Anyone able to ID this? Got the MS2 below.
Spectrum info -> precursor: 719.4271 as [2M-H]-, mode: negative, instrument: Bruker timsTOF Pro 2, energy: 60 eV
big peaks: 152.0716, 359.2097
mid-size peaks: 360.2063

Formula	C19H28N4O3
Smiles	C1(=O)C2CCCCC2C(=O)N1CCC(=O)Nc1cc(C(C)(C)C)nn1C
Name	N-(3-tert-butyl-1-methyl-1H-pyrazol-5-yl)-3-(1,3-dioxo-octahydro-1H-isoindol-2-yl)propanamide
